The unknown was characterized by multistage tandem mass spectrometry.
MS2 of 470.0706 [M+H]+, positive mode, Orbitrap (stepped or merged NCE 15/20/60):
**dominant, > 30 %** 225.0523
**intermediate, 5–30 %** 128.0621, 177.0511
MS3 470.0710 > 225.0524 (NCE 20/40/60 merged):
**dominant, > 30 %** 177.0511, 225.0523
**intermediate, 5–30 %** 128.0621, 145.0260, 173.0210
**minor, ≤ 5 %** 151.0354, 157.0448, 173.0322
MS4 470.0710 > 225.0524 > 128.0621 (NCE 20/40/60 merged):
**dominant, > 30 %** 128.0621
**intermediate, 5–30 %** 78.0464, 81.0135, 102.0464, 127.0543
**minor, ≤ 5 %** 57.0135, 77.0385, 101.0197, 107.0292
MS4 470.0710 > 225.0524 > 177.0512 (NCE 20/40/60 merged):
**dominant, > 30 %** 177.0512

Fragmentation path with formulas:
C21H19F3NO4S2+ -(C9H11NO3S2)-> C12H8F3O+ -(C2F3O)-> C10H8+
C21H19F3NO4S2+ -(C9H11NO3S2)-> C12H8F3O+ -(CHFO)-> C11H7F2+
1. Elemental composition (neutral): C21H18F3NO4S2
2. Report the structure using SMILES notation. O=C(c1cccs1)N(Cc1ccc(-c2cccc(C(F)(F)F)c2)o1)C1CCS(=O)(=O)C1
